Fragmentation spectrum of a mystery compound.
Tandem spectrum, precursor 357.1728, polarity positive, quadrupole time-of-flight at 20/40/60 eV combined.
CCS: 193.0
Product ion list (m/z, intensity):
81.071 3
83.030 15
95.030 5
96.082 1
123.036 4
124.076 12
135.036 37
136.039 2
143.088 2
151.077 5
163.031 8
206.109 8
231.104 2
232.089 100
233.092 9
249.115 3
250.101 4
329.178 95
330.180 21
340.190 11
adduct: [M+H-NH3]+
neutral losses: CO (carbon monoxide) to 329.178
formula: C19H24FN5O2
smiles: CCCc1nc(C(=O)NC2(C(N)=O)CCCCC2)nn1-c1ccccc1F
